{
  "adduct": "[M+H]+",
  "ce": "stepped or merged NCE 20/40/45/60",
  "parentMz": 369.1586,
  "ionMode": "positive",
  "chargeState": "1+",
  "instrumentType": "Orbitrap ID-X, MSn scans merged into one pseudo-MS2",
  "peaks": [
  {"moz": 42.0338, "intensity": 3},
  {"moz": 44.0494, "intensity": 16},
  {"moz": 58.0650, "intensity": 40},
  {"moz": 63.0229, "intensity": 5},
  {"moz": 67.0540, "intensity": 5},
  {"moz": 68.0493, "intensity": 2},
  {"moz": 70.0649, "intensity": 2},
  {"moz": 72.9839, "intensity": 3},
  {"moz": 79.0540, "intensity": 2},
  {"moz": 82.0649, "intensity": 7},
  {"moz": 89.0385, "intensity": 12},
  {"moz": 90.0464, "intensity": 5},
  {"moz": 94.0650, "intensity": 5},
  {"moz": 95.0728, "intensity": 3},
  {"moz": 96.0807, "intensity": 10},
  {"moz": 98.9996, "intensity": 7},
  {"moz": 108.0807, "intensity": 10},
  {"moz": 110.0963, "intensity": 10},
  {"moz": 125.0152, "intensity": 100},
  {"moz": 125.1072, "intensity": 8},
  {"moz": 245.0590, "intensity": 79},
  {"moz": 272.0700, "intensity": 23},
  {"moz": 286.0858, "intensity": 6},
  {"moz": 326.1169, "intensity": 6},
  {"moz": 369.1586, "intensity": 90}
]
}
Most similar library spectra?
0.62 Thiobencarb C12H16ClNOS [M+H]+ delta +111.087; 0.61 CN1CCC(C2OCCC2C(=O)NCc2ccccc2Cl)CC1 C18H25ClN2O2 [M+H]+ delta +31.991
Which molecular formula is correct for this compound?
C19H21ClN6
Top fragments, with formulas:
272.0700 C13H11ClN5+; 245.0590 C12H10ClN4+; 125.0152 C7H6Cl+; 110.0963 C7H12N+; 96.0807 C6H10N+; 89.0385 C7H5+; 58.0650 C3H8N+; 44.0494 C2H6N+
Which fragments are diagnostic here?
125.0152 = chlorobenzyl
Count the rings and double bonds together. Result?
12
Putative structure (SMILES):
CN1CC2CN(c3ncnc4c3cnn4Cc3cccc(Cl)c3)CC2C1
